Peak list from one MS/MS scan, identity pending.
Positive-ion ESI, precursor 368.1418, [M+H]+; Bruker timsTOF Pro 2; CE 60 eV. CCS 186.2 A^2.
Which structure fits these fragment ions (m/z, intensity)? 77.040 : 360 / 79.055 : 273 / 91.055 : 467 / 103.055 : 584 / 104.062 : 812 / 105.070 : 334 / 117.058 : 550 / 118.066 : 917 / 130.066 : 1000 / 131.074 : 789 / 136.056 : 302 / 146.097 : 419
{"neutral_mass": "367.1332", "formula": "C20H18FN3O3", "rdbe": "13", "smiles": "c1c(C(=O)NC(C)c2cccc(N3CCOC3=O)c2)[nH]c2ccc(F)cc12"}
